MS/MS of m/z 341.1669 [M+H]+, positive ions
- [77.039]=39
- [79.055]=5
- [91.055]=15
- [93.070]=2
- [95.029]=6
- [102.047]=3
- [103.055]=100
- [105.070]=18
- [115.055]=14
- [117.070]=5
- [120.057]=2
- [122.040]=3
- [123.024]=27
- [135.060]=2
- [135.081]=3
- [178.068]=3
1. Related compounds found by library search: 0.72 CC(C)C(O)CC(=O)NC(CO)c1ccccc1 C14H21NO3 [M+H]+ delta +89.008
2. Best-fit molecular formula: C20H21FN2O2
3. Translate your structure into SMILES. COCC(NCCc1coc(-c2ccc(F)cc2)n1)c1ccccc1
4. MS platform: Bruker timsTOF Pro 2
5. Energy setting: 60 eV
6. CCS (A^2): 179.0
